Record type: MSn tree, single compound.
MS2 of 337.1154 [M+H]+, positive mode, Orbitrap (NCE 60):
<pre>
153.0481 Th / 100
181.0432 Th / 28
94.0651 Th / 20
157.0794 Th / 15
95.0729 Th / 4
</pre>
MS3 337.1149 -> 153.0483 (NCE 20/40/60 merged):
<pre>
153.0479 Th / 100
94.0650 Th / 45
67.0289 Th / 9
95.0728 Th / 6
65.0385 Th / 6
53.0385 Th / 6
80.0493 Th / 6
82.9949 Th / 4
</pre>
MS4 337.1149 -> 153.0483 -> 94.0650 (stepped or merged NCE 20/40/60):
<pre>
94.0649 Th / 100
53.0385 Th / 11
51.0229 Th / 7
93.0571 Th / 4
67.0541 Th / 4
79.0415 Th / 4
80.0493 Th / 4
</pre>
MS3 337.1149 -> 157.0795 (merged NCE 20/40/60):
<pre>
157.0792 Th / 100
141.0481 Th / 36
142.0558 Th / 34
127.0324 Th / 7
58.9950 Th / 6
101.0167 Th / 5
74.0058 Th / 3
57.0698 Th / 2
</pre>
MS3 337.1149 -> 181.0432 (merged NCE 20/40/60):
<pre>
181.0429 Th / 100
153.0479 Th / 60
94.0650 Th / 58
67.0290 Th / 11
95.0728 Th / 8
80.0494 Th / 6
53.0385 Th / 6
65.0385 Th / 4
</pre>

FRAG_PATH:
C15H21N4OS2+ -(C8H12N2OS)-> C7H9N2S+ -(CHNS)-> C6H8N+
C15H21N4OS2+ -(C8H8N2OS)-> C7H13N2S+
C15H21N4OS2+ -(C7H12N2S)-> C8H9N2OS+
FORMULA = C15H20N4OS2
SMILES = Cc1cc(C)nc(SCC(=O)Nc2nc(C(C)(C)C)cs2)n1
